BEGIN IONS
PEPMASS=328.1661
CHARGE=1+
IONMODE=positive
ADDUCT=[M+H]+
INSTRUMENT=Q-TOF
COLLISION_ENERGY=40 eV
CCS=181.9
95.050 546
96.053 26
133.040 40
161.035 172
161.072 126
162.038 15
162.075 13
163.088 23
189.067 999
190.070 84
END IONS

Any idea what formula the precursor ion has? C18H22N3O3+. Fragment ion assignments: 189.067 C10H9N2O2+; 161.072 C9H9N2O+; 161.035 C8H5N2O2+; 133.040 C7H5N2O+; 95.050 C6H7O+. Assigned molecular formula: C18H21N3O3. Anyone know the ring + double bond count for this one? 10. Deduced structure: CCN(Cc1occc1C)C(=O)c1ccc2c(c1)[nH]c(=O)n2CC.
